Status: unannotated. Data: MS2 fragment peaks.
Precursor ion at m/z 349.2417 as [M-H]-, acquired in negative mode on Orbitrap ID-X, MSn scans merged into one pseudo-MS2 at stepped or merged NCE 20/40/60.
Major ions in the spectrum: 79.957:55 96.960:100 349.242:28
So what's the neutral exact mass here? 350.2491
Note: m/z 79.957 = O3S-
Characteristic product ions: 96.960 = hydrogen sulfate, 79.957 = SO3 radical anion
Predicted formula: C18H38O4S
Which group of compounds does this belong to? Organic acids and derivatives > Organic sulfuric acids and derivatives
Anyone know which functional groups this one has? sulfate ester, long alkyl chain
Proposed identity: Sulfuric acid, monooctadecyl ester
Which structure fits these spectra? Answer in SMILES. CCCCCCCCCCCCCCCCCCOS(=O)(=O)O
Source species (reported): Colossendeis angusta, Aplidium turbinatum
